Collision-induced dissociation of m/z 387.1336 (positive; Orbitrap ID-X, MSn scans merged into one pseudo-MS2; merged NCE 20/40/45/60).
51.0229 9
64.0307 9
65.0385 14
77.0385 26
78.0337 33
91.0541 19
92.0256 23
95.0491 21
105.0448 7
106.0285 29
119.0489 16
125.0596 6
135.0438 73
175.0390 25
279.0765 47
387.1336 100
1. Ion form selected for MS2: [M+H]+
2. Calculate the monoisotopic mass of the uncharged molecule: 386.1267
3. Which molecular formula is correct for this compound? C23H18N2O4
4. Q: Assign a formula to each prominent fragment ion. 279.0765 C16H11N2O3+; 135.0438 C8H7O2+; 106.0285 C6H4NO+; 78.0337 C5H4N+; 77.0385 C6H5+
5. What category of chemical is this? Organic oxygen compounds > Organooxygen compounds
6. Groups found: amide, ketone, methoxy, benzene ring, pyridine, furan
7. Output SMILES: c1cc(C(=O)Nc2ccc3c(C)c(C(=O)c4ccc(OC)cc4)oc3c2)ccn1
